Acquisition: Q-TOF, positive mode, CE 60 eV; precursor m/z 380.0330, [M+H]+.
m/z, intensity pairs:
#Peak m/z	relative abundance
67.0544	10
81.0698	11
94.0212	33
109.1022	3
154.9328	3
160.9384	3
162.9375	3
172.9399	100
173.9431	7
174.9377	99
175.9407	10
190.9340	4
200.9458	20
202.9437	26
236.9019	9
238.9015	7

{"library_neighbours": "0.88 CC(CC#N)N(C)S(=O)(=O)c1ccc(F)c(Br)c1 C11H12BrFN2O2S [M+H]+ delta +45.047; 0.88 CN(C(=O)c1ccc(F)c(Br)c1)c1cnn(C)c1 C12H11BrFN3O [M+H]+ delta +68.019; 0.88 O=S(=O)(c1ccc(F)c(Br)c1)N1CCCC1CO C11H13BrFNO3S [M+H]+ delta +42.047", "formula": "C14H19BrFNO3S", "fragments": "172.9399 C6H3BrF+, 94.0212 C6H3F+, 81.0698 C6H9+", "smiles": "OCC1(CNS(=O)(=O)c2cc(Br)ccc2F)CCCCC1"}
